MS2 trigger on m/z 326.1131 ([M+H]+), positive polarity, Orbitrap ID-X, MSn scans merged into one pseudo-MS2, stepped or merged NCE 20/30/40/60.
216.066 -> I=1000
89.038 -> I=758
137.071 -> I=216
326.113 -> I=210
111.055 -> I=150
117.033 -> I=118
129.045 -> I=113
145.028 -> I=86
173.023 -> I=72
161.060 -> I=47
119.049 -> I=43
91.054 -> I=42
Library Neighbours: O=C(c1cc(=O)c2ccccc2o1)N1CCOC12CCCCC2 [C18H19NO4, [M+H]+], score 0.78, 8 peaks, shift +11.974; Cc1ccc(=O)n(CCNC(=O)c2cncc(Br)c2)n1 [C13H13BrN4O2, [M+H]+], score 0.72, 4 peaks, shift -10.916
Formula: C17H15N3O4
Fragments: 216.066 C12H10NO3+; 173.023 C10H5O3+; 145.028 C9H5O2+; 137.071 C7H9N2O+; 119.049 C8H7O+; 117.033 C8H5O+; 111.055 C5H7N2O+
Groups: amide, benzene ring
Smiles: Cc1ccc(=O)n(CCNC(=O)c2cc(=O)c3ccccc3o2)n1
